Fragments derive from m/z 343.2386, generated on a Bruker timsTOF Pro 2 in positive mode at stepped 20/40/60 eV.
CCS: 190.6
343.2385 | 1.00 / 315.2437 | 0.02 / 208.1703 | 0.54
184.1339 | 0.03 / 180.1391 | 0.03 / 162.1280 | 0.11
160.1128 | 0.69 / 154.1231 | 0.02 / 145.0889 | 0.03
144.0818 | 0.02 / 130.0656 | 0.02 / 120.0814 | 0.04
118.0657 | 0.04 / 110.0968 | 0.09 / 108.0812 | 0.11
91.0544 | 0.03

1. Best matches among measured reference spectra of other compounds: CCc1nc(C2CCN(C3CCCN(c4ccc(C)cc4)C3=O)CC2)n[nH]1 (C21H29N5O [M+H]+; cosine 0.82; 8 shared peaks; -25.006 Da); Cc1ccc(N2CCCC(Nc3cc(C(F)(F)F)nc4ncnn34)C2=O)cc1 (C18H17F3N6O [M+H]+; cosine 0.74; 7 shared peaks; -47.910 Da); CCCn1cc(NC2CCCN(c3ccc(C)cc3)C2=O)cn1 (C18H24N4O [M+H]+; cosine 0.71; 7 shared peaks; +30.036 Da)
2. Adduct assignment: [M+H]+
3. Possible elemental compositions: C16H33F3N2S (-1.0 ppm), C21H30N2O2 (+1.7 ppm), C11H31FN8OS (-3.6 ppm), C18H31F5 (-9.6 ppm), C17H26N8 (+9.6 ppm); 21 CHNOPSFCl formulas within 10 ppm
4. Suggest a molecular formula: C21H30N2O2
5. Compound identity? 1-(4-methylphenyl)-3-{3-oxa-9-azaspiro[5.5]undecan-9-yl}piperidin-2-one
6. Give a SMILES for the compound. Cc1ccc(N2CCCC(N3CCC4(CCOCC4)CC3)C2=O)cc1
